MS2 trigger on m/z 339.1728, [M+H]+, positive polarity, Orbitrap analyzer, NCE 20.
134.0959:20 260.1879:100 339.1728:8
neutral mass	338.1664
formula	C17H26N2O3S
fragments	260.1879 C16H24N2O+, 134.0959 C9H12N+
smiles	Cc1cccc(N(CC(=O)N2CCCCCC2)S(C)(=O)=O)c1C
